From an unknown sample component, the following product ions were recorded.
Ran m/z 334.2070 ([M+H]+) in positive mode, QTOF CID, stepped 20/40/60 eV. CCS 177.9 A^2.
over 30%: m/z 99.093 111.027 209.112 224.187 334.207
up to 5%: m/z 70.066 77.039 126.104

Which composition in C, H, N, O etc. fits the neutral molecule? C17H27N5S. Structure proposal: s1ccc(C(C)N2CCN(Cc3nnc(C)n3CCC)CC2)c1.
